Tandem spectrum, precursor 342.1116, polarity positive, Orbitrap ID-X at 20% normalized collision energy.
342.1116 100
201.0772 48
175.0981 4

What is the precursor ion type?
[M+H]+
What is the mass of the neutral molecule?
341.1043
Which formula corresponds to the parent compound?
C17H16ClN5O
Label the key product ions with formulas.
201.0772 C10H9N4O+; 175.0981 C9H11N4+
Annotation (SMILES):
O=C(NCc1cccc(Cl)c1)NCc1ccnc(-n2ccnc2)c1
